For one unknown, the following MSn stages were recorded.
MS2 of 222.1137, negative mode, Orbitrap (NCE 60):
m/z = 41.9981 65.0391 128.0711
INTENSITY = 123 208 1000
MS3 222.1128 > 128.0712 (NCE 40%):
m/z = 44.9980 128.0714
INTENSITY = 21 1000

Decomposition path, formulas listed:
C12H16NO3- -(C6H6O)-> C6H10NO2-
Ion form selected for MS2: [M-H]-
From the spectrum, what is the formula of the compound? C12H17NO3
Assigned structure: O=C(NC1(C(=O)O)CCCC1)C1CC=CC1
